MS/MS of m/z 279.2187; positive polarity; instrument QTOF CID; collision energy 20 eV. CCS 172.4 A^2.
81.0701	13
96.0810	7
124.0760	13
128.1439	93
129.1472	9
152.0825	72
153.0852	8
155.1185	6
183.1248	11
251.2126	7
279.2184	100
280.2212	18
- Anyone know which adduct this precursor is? [M+H]+
- Computed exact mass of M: 278.2107
- Which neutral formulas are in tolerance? C12H27FN4O2 (-1.4 ppm), C15H26N4O (+2.7 ppm), C13H31N2O2P (-3.2 ppm), C8H23FN10 (+8.3 ppm); 7 CHNOPSFCl formulas within 10 ppm
- What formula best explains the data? C15H26N4O
- Which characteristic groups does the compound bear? amide
- Suggested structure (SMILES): C1CC(N(C)C(=O)CCCCc2c[nH]nn2)CCC1C
- Identify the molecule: N-methyl-N-(4-methylcyclohexyl)-5-(1H-1,2,3-triazol-4-yl)pentanamide
